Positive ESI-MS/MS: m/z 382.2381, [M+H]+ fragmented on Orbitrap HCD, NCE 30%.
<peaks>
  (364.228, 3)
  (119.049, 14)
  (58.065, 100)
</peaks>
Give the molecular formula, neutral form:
C24H31NO3
Please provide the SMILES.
Cc1ccc(C(=O)Oc2ccc(C(CN(C)C)C3(O)CCCCC3)cc2)cc1
Assigned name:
Ansofaxine
